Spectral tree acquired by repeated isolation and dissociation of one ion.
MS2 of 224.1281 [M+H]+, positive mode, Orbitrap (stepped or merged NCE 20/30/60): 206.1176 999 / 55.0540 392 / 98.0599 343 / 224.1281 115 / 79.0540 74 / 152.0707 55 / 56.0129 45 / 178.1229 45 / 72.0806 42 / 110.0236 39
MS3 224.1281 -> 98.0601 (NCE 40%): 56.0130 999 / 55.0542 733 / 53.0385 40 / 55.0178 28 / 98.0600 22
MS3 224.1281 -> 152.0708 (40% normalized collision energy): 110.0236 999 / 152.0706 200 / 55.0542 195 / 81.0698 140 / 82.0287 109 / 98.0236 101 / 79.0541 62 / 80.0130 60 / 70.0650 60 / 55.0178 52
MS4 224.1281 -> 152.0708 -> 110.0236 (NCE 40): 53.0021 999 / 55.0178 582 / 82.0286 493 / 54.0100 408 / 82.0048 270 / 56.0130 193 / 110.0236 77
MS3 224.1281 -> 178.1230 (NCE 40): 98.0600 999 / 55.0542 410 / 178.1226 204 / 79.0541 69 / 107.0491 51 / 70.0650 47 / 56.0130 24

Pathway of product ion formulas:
C12H18NO3+ -(C7H10O2)-> C5H8NO+
C12H18NO3+ -(C4H8O)-> C8H10NO2+ -(C3H6)-> C5H4NO2+
C12H18NO3+ -(CH2O2)-> C11H16NO+
FORMULA: C12H17NO3
SMILES: O=C(O)C1CC=CCC1C(=O)N1CCCC1
